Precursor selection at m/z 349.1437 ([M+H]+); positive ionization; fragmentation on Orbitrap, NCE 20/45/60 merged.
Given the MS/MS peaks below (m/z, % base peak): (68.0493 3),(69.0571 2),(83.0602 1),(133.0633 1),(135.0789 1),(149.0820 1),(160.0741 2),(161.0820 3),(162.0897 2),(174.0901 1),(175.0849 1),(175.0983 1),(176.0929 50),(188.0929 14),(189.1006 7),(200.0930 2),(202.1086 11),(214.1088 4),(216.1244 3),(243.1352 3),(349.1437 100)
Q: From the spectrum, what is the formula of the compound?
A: C15H20N6O2S
Q: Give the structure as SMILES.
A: N1(S(=O)(=O)C2CC2)CCN(c2cc(-n3cc(C)cn3)ncn2)CC1
